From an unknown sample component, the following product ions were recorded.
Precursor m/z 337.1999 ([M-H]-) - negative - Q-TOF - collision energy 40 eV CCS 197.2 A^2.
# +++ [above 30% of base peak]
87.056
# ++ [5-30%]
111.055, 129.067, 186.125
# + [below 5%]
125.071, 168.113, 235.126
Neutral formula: C15H26N6O3
Proposed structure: CC(C)n1ccc(NC(=O)N2CCOC(CN(C)CC(N)=O)C2)n1
